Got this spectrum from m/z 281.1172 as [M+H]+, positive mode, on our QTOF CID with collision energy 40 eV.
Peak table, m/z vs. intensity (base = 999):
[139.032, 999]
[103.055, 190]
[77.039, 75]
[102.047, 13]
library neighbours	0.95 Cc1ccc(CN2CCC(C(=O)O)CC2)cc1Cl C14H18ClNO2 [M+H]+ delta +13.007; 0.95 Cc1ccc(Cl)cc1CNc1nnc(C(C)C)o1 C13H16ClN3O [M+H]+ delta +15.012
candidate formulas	C10H20N2O5S (+2.3 ppm), C13H17ClN4O (+3.0 ppm), C14H12N6O (+9.5 ppm); 29 CHNOPSFCl formulas within 10 ppm
formula	C13H17ClN4O
precursor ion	C13H18ClN4O+
fragments	139.032 C8H8Cl+; 103.055 C8H7+; 77.039 C6H5+
smiles	Cc1ccc(CNCc2nc(N(C)C)no2)cc1Cl
